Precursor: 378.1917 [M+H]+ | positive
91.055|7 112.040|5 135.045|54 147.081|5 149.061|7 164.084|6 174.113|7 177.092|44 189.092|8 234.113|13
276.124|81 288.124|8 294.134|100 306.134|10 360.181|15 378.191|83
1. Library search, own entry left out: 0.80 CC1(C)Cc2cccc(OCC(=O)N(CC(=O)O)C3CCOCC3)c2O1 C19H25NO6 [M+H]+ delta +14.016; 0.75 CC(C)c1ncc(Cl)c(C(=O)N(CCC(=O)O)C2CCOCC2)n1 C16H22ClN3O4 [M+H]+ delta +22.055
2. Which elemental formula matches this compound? C20H27NO6
3. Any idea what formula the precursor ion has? C20H28NO6+
4. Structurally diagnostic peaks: 91.055 = benzyl/tropylium
5. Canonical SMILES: CC1(C)Cc2cccc(OCC(=O)N(CCC(=O)O)C3CCOCC3)c2O1
6. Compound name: 3-{2-[(2,2-dimethyl-2,3-dihydro-1-benzofuran-7-yl)oxy]-N-(oxan-4-yl)acetamido}propanoic acid
7. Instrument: Bruker timsTOF Pro 2
8. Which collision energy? 20/40/60 eV combined
9. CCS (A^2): 191.6
